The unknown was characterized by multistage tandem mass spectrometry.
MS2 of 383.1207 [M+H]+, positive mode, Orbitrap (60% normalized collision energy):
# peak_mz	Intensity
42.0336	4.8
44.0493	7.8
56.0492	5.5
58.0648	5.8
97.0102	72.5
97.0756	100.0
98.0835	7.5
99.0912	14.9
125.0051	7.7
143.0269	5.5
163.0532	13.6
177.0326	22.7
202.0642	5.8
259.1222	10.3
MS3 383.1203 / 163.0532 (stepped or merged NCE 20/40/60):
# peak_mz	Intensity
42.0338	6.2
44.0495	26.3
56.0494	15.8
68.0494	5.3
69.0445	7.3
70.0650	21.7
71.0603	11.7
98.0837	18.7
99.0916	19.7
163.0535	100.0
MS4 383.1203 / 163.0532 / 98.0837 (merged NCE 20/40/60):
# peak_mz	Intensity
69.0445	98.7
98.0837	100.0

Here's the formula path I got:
C16H23N4O3S2+, minus C11H12N2OS gives C5H11N2O2S+, minus HO2S gives C5H10N2+
1. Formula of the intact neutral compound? C16H22N4O3S2
2. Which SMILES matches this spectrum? n1c(S(=O)(=O)N2CCCN(C(=O)Cc3cccs3)CC2)cn(C)c1C
